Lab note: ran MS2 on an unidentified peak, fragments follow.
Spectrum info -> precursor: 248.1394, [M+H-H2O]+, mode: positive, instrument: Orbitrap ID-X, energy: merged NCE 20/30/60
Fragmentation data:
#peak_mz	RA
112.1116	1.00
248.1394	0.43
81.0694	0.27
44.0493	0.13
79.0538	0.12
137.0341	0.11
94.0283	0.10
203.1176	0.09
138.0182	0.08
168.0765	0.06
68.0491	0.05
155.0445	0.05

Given [M+H-H2O]+, one obtains M = 248.1394 + 17.0033 = 265.1427 Da.
5 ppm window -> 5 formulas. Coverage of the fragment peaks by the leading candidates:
C13H19N3O3 +0.2 ppm, 94%
C8H20ClN7O +3.4 ppm, 82%
C7H20N7O2P +4.1 ppm, 81%
C10H20FN3O4 -4.1 ppm, 76%
Unlike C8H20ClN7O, C13H19N3O3 can explain m/z 203.1176, namely as C12H15N2O+.
Highest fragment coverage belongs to C13H19N3O3, which deviates by +0.2 ppm and has RDBE 6.
Going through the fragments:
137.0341 C6H5N2O2+, loss of C7H13N
112.1116 C7H14N+, loss of C6H4N2O2
81.0694 C6H9+, loss of C7H9N3O2
79.0538 C6H7+, loss of C7H11N3O2
44.0493 C2H6N+, loss of C11H12N2O2
Fragment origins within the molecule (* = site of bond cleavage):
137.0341 *C(=O)c1cc(C(N)=O)c[nH]1
112.1116 *N(C)CC1(*)CCCC1
81.0694 *CC1(*)CCCC1
79.0538 *CC1(*)CCCC1
Everything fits CN(CC1(O)CCCC1)C(=O)c1cc(C(N)=O)c[nH]1, a C13H19N3O3 molecule.
